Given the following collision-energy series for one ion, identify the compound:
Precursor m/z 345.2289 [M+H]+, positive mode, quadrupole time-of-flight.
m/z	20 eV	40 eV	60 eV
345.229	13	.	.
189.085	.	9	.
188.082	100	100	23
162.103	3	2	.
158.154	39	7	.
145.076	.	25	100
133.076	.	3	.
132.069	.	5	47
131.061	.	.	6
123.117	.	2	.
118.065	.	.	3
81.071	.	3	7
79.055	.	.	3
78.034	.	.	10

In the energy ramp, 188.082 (C10H10N3O+) starts as the base peak and 145.076 (C9H9N2+) ends as it.
What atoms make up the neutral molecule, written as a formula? C19H28N4O2
Report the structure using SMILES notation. CC(C)CC1(CO)CCCN1C(=O)NCCc1cn2ccccc2n1
